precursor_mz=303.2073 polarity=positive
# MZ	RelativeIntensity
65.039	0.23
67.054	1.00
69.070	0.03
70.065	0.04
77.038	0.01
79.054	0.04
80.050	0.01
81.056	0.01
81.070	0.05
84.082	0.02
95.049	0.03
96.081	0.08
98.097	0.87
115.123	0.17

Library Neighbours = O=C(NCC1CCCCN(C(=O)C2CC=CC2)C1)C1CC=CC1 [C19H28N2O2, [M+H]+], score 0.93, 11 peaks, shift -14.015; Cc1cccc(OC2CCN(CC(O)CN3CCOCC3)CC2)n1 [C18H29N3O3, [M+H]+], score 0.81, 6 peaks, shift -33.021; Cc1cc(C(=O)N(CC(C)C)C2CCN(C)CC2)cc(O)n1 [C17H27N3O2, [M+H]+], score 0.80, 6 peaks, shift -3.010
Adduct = [M+H]+
Neutral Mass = 302.1994
Candidate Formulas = C18H26N2O2 (+2.0 ppm), C8H24F2N8O2 (+3.3 ppm), C13H27ClN6 (+4.8 ppm), C11H23FN8O (+7.1 ppm); 10 CHNOPSFCl formulas within 10 ppm
Formula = C18H26N2O2
Diagnostic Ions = 84.082 = tetrahydropyridinium (piperidine type)
Groups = amide, piperidine
Smiles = C1C=CCC1C(=O)N1CCCC(CNC(=O)C2CC=CC2)C1
Instrument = Bruker timsTOF Pro 2
Collision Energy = 60 eV
Ccs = 175.6
